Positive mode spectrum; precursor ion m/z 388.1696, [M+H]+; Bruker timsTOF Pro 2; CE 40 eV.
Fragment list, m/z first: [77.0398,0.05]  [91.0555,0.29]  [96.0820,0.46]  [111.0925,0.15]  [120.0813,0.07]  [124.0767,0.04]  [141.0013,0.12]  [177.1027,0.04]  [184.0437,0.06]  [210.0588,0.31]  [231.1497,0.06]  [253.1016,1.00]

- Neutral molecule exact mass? 387.1617
- Composition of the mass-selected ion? C20H26N3O3S+
- Write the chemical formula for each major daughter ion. 210.0588 C10H12NO2S+; 141.0013 C6H5O2S+; 111.0925 C6H11N2+; 96.0820 C6H10N+; 91.0555 C7H7+
- Fragment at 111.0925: C6H11N2+
- Mass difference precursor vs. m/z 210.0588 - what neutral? C10H14N2O
- Deduce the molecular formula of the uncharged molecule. C20H25N3O3S
- Tentative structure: O=C(CN1CCC(NS(=O)(=O)c2ccccc2)CC1)NCc1ccccc1
